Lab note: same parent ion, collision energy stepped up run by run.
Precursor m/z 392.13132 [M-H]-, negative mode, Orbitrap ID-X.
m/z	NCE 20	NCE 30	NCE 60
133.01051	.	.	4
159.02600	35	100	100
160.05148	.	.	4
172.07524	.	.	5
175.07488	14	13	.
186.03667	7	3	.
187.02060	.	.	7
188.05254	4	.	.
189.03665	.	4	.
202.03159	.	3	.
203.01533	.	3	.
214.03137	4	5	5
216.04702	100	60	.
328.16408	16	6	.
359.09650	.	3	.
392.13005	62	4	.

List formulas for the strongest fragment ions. 175.07488 C11H11O2-; 159.02600 C10H7S-. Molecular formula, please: C23H23NO3S. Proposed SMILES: COc1ccc2c(c1)CCCC2(O)CNC(=O)c1ccc(-c2ccsc2)cc1.
